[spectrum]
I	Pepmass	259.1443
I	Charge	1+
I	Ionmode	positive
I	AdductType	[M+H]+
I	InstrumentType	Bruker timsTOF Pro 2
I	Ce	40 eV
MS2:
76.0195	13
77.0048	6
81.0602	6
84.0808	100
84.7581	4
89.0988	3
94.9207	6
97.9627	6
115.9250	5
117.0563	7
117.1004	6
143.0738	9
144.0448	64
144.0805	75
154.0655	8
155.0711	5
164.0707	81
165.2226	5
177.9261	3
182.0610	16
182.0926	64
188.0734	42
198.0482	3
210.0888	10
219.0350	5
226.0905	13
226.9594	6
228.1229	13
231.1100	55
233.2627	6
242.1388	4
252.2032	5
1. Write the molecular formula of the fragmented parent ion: C15H19N2O2+
2. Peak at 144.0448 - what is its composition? C9H6NO+
3. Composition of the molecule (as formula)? C15H18N2O2
4. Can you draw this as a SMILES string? COC(=O)c1ccc2[nH]cc(C3CCNCC3)c2c1
5. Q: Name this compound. methyl 3-(piperidin-4-yl)-1H-indole-5-carboxylate
